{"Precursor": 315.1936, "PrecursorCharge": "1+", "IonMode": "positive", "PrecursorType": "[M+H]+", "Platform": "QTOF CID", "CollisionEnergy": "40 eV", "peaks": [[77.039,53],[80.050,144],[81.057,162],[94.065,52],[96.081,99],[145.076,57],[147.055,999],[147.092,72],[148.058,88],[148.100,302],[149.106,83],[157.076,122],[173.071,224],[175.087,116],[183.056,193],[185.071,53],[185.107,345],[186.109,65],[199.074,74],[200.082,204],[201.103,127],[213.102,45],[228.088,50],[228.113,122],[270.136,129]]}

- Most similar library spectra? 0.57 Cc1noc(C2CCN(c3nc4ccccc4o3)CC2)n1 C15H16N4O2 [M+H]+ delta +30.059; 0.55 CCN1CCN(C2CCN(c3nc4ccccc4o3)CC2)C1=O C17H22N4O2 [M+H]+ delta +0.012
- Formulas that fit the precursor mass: C16H22N6O (+2.6 ppm), C13H28F2N2O2S (+7.5 ppm), C10H27ClN6O3 (+9.6 ppm); 23 CHNOPSFCl formulas within 10 ppm
- Elemental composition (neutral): C16H22N6O
- Determine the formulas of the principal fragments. 270.136 C14H16N5O+; 199.074 C9H7N6+; 175.087 C10H11N2O+; 173.071 C10H9N2O+; 157.076 C10H9N2+; 148.100 C9H12N2+; 147.092 C9H11N2+; 147.055 C8H7N2O+
- Which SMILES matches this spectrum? CC(C)n1cc(CNc2ccc3c(c2)N(C(N)=O)CCC3)nn1
